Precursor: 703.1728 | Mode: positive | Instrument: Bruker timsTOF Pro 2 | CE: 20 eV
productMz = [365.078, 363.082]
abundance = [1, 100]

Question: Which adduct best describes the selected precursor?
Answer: [2M+Na]+
Question: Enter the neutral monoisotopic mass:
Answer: 340.0915
Question: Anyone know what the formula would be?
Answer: C15H20N2O3S2
